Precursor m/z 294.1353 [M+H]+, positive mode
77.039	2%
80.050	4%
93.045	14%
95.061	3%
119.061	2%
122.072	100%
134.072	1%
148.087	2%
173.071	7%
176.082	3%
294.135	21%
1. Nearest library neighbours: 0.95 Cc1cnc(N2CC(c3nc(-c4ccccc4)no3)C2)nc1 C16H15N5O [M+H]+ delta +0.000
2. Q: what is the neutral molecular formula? C16H15N5O
3. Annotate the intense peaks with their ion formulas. 173.071 C10H9N2O+, 122.072 C6H8N3+, 93.045 C5H5N2+
4. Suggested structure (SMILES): c1cccc(-c2noc(C3CN(c4nccc(C)n4)C3)n2)c1
5. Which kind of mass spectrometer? Bruker timsTOF Pro 2
6. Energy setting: 20/40/60 eV combined
7. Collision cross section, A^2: 177.2
